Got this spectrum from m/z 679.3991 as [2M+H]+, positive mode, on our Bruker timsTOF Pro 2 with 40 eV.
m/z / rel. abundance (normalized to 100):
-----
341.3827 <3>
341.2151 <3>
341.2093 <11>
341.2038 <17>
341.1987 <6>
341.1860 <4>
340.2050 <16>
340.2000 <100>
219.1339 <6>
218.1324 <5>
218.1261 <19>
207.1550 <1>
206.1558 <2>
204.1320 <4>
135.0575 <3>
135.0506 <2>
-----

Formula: C20H25N3O2
Smiles: CCc1ncncc1C(=O)N1CCC(Oc2ccc(C)c(C)c2)CC1
